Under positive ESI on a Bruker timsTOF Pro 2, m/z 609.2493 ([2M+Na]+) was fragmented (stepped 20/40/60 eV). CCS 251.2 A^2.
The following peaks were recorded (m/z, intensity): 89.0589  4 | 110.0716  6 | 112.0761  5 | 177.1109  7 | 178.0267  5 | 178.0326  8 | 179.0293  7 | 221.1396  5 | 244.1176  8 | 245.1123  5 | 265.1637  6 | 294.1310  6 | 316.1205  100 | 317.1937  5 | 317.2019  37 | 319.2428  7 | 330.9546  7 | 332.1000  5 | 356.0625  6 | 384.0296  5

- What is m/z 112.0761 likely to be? C6H10NO+
- Neutral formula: C13H19N5OS
- Which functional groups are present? aniline nitrogen, thioether
- Write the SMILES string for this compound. CC(C)(C)c1cnc(CSc2nnc(N)n2C2CC2)o1
- What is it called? 5-{[(5-tert-butyl-1,3-oxazol-2-yl)methyl]sulfanyl}-4-cyclopropyl-4H-1,2,4-triazol-3-amine
